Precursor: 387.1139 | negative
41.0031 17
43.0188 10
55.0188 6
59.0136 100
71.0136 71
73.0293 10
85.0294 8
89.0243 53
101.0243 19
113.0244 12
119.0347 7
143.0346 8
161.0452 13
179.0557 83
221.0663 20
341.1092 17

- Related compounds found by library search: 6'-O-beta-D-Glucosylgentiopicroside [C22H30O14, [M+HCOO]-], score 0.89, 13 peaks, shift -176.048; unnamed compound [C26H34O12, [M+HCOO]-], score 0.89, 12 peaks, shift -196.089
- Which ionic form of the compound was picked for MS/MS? [M+HCOO]-
- Give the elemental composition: C12H22O11
- Formula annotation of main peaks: 341.1092 C12H21O11-; 221.0663 C8H13O7-; 179.0557 C6H11O6-; 101.0243 C4H5O3-; 89.0243 C3H5O3-; 71.0136 C3H3O2-; 59.0136 C2H3O2-; 41.0031 C2HO-
- Indicative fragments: 113.0244 = hexuronic-acid or hexose ring fragment; 59.0136 = acetate or sugar cross-ring ion
- Propose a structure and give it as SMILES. OC1C(O)C(O)OC(COC2OC(CO)C(O)C(O)C2O)C1O
- Which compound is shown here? melibiose
- Which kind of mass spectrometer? Orbitrap ID-X, MSn scans merged into one pseudo-MS2
- Energy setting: NCE 15/20/40/60 merged
